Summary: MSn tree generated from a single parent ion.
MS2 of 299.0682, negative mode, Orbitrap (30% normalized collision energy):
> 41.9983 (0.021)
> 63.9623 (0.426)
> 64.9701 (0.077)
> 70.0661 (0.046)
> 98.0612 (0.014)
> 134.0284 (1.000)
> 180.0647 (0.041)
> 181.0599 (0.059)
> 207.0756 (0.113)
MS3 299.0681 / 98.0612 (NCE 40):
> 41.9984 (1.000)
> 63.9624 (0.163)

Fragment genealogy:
C10H14F3N2O3S-, minus C5H6F3NO2S gives C5H8NO-
1. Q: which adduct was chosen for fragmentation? [M-H]-
2. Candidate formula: C10H15F3N2O3S
3. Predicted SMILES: O=C(NCC1(C(F)(F)F)CC1)N1CCS(=O)(=O)CC1
